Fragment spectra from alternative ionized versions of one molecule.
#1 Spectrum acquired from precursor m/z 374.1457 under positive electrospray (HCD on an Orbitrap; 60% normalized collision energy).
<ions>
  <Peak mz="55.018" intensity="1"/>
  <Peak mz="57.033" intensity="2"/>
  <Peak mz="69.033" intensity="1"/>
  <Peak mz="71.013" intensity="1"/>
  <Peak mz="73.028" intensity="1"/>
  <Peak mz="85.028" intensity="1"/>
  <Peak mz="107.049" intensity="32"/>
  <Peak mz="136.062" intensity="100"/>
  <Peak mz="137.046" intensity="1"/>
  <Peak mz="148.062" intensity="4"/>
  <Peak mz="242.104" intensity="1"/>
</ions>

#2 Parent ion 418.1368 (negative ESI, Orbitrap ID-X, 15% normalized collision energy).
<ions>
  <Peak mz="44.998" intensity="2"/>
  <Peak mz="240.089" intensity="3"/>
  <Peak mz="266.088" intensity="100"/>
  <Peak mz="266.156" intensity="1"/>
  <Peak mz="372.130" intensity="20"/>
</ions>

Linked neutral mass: 373.1384 from 374.1457 as [M+H]+, 373.1386 from 418.1368 as [M+HCOO]-
What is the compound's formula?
C17H19N5O5
What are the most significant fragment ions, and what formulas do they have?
from the [M+H]+ precursor, 148.062 C6H6N5+; 136.062 C5H6N5+; 107.049 C7H7O+
Identity:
N6-(4-Hydroxybenzyl)-adenosine
In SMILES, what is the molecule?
c1(O)ccc(CNc2ncnc3c2ncn3C2OC(CO)C(O)C2O)cc1
